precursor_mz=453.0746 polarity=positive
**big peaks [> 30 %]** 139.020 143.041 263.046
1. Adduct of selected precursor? [M+H]+
2. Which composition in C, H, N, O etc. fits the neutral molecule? C20H18F2N2O4S2
3. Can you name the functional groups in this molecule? aniline nitrogen; sulfonamide; benzene ring; aryl fluoride
4. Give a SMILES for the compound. Cc1ccc(S(=O)(=O)Nc2cc(F)c(F)cc2NS(=O)(=O)c2ccc(C)cc2)cc1
5. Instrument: Orbitrap ID-X
6. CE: NCE 60%
